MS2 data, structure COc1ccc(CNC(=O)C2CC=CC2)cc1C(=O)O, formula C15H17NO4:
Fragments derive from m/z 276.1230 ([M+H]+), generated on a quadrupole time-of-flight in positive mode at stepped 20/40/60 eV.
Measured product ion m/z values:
MAJOR, > 30 %:
133.029 165.055
MODERATE, 5–30 %:
77.040 105.034 258.113
MINOR, ≤ 5 %:
135.045 164.070
